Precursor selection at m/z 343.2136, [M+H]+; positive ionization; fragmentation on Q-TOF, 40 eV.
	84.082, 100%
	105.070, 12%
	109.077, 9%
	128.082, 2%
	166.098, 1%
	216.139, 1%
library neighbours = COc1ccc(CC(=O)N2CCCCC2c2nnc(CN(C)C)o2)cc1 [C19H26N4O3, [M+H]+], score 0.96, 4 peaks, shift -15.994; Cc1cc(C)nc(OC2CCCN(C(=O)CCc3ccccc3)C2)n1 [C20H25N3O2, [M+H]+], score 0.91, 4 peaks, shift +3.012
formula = C19H26N4O2
fragments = 109.077 C6H9N2+; 105.070 C8H9+; 84.082 C5H10N+
smiles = Cc1ccccc1CC(=O)N1CCCCC1c1nnc(CN(C)C)o1
name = 1-(2-{5-[(dimethylamino)methyl]-1,3,4-oxadiazol-2-yl}piperidin-1-yl)-2-(2-methylphenyl)ethan-1-one
